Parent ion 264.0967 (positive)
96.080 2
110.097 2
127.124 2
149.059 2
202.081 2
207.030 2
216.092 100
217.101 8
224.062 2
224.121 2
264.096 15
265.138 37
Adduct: [M+H-H2O]+
Formula: C13H16FN3OS
Fragments: 217.101 C12H12FN3+, 216.092 C12H11FN3+
Groups: alcohol; thioether; benzene ring; pyrimidine; aryl fluoride
Name: 1-[(6-fluoroquinazolin-4-yl)amino]-2-methyl-3-(methylsulfanyl)propan-2-ol
Smiles: CSCC(C)(O)CNc1ncnc2ccc(F)cc12
Instrument: Bruker timsTOF Pro 2
Collision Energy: 20 eV
Ccs: 155.4
